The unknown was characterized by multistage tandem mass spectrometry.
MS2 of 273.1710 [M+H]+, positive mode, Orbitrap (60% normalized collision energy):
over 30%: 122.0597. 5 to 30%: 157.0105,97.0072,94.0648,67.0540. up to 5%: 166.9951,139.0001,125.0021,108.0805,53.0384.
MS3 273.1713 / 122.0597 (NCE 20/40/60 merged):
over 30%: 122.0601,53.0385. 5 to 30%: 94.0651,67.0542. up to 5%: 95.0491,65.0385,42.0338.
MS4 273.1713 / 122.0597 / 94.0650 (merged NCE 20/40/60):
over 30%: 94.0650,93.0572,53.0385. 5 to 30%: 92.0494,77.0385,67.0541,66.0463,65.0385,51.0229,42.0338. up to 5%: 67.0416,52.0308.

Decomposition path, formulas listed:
C15H21N4O+, minus C8H13N3 gives C7H8NO+, minus CO gives C6H8N+
{"formula": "C15H20N4O", "smiles": "Cc1ccc(C(=O)N2CCC(n3ccnc3)CC2)n1C"}
